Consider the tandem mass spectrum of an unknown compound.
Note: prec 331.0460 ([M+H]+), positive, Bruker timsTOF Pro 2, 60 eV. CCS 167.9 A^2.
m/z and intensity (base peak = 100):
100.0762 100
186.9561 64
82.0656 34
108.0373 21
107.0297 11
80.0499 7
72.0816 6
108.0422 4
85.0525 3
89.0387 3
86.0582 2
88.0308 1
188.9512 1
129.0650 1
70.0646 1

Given [M+H]+, one obtains M = 331.0460 - 1.0073 = 330.0387 Da.
The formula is C13H16BrFN2O2 (+2.4 ppm, RDBE 6).
What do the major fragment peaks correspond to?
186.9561 C7H5BrF+, loss of C6H12N2O2
108.0373 C7H5F+, loss of C6H12BrN2O2
107.0297 C7H4F+, loss of C6H13BrN2O2
100.0762 C5H10NO+, loss of C8H7BrFNO
82.0656 C5H8N+, loss of C8H9BrFNO2
80.0499 C5H6N+, loss of C8H11BrFNO2
72.0816 C4H10N+, loss of C9H7BrFNO2
Cleaved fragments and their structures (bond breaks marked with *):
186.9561 *Cc1ccc(F)cc1Br
108.0373 *Cc1ccc(F)cc1*
107.0297 *Cc1ccc(F)cc1*
100.0762 *C1NCCOC1C
All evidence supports C13H16BrFN2O2 with the connectivity C(=O)(NCc1ccc(F)cc1Br)C1NCCOC1C.
